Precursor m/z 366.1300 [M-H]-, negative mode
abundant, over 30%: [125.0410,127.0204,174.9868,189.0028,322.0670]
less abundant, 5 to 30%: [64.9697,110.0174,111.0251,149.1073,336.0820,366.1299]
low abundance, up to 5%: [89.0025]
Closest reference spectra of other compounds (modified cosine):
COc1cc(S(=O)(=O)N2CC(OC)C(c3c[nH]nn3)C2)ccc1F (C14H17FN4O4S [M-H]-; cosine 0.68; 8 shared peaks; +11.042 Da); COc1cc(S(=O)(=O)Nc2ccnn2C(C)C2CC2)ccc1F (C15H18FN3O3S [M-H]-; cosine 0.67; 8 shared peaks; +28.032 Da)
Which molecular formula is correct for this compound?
C17H22FN3O3S
Exercise: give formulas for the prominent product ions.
189.0028 C7H6FO3S-, 174.9868 C6H4FO3S-, 125.0410 C7H6FO-
Assigned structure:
CCN(CC)c1ccc(CNS(=O)(=O)c2ccc(F)c(OC)c2)cn1
Instrument:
Bruker timsTOF Pro 2
Collision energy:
40 eV
CCS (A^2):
189.4
